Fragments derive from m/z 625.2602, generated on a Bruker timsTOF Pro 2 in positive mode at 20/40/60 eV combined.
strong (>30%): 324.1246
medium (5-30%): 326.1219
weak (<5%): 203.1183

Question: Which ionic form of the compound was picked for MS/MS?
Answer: [2M+Na]+
Question: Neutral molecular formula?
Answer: C14H23NO4S
